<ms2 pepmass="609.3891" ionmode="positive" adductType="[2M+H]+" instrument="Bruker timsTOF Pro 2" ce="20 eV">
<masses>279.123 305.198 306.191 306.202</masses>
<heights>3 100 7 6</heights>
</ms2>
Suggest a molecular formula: C16H24N4O2
Best-matching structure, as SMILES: O=C(C(O)C1CCCCC1)N1CCn2c(nnc2C2CC2)C1
Give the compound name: 2-cyclohexyl-1-{3-cyclopropyl-5H,6H,7H,8H-[1,2,4]triazolo[4,3-a]pyrazin-7-yl}-2-hydroxyethan-1-one
